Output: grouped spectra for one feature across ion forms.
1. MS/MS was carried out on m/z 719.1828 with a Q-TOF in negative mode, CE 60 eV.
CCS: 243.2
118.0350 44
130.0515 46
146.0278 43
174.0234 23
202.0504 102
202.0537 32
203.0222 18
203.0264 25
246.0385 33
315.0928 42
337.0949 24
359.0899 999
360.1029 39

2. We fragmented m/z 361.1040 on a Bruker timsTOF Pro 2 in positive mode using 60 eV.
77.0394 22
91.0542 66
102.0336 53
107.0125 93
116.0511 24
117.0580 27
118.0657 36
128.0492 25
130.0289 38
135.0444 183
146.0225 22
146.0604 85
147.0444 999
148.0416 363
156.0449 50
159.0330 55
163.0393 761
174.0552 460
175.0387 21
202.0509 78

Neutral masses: 360.0950 from 719.1828 as [2M-H]-, 360.0967 from 361.1040 as [M+H]+.
Which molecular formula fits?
C17H16N2O7
Can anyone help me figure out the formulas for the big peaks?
from the [M+H]+ precursor, 174.0552 C10H8NO2+; 148.0416 C8H6NO2+; 146.0604 C9H8NO+; 135.0444 C8H7O2+; 107.0125 C6H3O2+
Structure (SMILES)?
O=C(O)C1CN(C(=O)c2ncoc2-c2ccc3c(c2)OCCO3)CCO1
